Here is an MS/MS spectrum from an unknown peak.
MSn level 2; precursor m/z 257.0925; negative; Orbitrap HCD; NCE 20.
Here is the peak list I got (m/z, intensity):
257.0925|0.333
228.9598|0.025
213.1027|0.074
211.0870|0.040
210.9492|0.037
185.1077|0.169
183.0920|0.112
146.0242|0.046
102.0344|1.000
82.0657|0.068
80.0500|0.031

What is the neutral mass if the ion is [M-H]-? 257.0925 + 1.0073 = 258.0998 Da.
Formula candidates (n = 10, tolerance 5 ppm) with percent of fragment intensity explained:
C8H15N6O2P +1.4 ppm, 78%
C12H16F2N2S -1.7 ppm, 79%
C14H14N2O3 -2.6 ppm, 96%
C7H11FN8O2 +3.4 ppm, 78%
C6H16ClFN6O2 -3.7 ppm, 77%
C14H14N2O3 explains m/z 213.1027 as C13H13N2O-, a fragment for which C12H16F2N2S has no subformula.
Fragment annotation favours C14H14N2O3, with a -2.6 ppm error and RDBE of 9.
My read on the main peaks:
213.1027 C13H13N2O-, loss of carbon dioxide (CO2)
211.0870 C13H11N2O-, loss of formic acid (or H2O + CO) (CH2O2)
185.1077 C12H13N2-, loss of C2O3
183.0920 C12H11N2-, loss of C2H2O3
146.0242 C8H4NO2-, loss of C6H9NO
102.0344 C7H4N-, loss of C7H9NO3
82.0657 C5H8N-, loss of C9H5NO3
80.0500 C5H6N-, loss of C9H7NO3
For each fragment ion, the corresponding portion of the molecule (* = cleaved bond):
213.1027 *C1CCCCN1C(=O)c1ccc(C#N)cc1
211.0870 *C1CCCCN1C(=O)c1ccc(C#N)cc1
102.0344 *c1ccc(C#N)cc1
82.0657 *C1CCCCN1*
In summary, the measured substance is N#Cc1ccc(C(=O)N2CCCCC2C(=O)O)cc1, of composition C14H14N2O3.
